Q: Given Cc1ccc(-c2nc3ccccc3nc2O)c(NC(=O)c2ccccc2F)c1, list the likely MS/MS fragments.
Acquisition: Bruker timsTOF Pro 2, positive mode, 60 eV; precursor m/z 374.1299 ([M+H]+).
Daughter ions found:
- >30%: 95.029 / 123.024
- 5-30%: 75.023 / 235.086
- <5%: 74.015
